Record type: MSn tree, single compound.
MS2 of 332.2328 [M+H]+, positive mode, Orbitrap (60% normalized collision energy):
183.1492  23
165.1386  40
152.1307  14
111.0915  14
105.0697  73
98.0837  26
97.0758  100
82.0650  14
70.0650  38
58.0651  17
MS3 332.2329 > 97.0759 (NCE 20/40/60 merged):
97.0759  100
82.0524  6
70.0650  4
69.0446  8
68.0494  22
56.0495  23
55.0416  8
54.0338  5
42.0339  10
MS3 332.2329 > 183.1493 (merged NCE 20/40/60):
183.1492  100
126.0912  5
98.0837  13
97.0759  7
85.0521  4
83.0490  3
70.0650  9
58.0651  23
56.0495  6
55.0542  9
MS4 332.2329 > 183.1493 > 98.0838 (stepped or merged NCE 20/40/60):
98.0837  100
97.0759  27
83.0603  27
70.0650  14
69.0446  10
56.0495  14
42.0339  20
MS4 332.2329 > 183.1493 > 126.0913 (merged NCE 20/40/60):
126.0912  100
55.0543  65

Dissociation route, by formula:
C19H30N3O2+ -(C14H21NO2)-> C5H9N2+
C19H30N3O2+ -(C9H11NO)-> C10H19N2O+ -(C5H9O)-> C5H10N2+
C19H30N3O2+ -(C9H11NO)-> C10H19N2O+ -(C3H7N)-> C7H12NO+
{"formula": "C19H29N3O2", "smiles": "Cc1ccc(CNC(=O)CN2CCN(CC(O)C3CC3)CC2)cc1"}
